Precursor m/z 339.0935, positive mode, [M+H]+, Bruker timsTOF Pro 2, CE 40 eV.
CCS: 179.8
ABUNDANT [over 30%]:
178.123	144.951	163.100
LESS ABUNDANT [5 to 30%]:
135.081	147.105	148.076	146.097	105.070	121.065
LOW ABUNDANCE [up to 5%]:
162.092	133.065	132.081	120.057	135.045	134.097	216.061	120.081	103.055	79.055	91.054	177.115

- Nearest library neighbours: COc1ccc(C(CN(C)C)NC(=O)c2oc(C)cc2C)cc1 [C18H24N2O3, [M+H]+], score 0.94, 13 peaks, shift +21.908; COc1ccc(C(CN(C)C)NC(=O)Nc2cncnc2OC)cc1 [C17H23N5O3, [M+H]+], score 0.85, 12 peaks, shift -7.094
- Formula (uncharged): C16H19ClN2O2S
- Identify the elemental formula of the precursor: C16H20ClN2O2S+
- Main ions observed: 178.123 C11H16NO+; 144.951 C5H2ClOS+; 135.081 C9H11O+
- Structure, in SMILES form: O=C(NC(CN(C)C)c1ccc(OC)cc1)c1sccc1Cl
- Best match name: 3-chloro-N-[2-(dimethylamino)-1-(4-methoxyphenyl)ethyl]thiophene-2-carboxamide
